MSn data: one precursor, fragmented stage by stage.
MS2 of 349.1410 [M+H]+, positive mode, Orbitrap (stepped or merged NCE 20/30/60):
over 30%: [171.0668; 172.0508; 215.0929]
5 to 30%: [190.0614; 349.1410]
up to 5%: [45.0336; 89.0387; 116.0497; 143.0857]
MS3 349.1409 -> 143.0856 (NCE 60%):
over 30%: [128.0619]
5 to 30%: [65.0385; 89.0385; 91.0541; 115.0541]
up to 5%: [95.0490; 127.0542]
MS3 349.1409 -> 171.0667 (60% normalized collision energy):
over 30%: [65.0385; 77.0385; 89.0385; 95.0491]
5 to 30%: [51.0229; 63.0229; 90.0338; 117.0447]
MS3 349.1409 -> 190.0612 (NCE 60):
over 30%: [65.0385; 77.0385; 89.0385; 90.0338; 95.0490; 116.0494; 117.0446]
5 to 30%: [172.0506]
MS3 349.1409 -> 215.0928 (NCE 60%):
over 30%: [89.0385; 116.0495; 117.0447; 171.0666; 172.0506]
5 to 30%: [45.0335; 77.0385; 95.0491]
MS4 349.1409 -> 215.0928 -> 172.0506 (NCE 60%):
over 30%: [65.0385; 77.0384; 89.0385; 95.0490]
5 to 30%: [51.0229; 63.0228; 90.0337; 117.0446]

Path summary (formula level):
C18H17N6O2+ -(C9H10N2O2)-> C9H7N4+
C18H17N6O2+ -(C7H6N2O)-> C11H11N4O+ -(C2H5N)-> C9H6N3O+
{"formula": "C18H16N6O2", "smiles": "O=C(NCCn1cc(-c2ccco2)cn1)c1cnn(-c2ccccc2)n1"}
